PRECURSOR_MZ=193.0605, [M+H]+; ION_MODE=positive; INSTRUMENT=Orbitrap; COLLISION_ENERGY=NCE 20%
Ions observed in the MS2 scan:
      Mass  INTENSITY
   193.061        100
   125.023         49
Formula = C9H8N2O3
Groups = carboxylic acid; benzene ring; imidazole
Smiles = Cn1c(=O)[nH]c2cc(C(=O)O)ccc21
